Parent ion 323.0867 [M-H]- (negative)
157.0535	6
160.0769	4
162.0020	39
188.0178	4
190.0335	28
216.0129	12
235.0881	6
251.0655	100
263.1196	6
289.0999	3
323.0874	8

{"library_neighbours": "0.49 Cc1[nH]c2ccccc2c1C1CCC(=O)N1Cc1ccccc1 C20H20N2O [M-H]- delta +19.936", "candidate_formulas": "C9H16F4N2O6 (-1.5 ppm), C12H15F3N2O5 (+2.1 ppm), C18H16N2O2S (+2.2 ppm); 40 CHNOPSFCl formulas within 5 ppm", "formula": "C18H16N2O2S", "smiles": "c12ccccc1NC(=O)C21SCCC(=O)N1c1ccc(C)cc1", "instrument": "Orbitrap ID-X", "collision_energy": "NCE 30%"}
